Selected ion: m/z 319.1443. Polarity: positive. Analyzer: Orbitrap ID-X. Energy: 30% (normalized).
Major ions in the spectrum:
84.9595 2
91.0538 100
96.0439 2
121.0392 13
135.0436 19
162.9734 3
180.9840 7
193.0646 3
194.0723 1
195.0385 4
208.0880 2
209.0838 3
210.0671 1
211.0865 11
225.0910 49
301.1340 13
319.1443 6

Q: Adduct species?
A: [M+H]+
Q: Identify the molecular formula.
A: C20H18N2O2
Q: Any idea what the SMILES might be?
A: COc1cccc(C(=O)N(Cc2ccccc2)c2ccccn2)c1
